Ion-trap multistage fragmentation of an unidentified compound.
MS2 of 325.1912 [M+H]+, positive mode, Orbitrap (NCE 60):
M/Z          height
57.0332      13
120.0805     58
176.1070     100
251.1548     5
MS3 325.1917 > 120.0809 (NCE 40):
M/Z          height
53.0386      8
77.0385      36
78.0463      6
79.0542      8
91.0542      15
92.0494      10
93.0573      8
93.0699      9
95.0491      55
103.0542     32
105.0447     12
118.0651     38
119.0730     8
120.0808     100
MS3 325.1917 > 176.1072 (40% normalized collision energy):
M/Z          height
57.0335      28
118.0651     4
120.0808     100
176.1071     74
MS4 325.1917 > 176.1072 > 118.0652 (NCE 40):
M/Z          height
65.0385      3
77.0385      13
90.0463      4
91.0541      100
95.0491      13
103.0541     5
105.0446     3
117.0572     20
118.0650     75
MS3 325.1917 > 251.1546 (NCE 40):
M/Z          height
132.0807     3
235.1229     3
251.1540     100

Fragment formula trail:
C20H25N2O2+ -(C12H15NO2)-> C8H10N+
C20H25N2O2+ -(C9H11NO)-> C11H14NO+ -(C3H6O)-> C8H8N+
C20H25N2O2+ -(C3H6O2)-> C17H19N2+
Q: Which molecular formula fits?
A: C20H24N2O2
Q: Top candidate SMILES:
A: CCC(=O)N(CCN(C(=O)CC)c1ccccc1)c1ccccc1
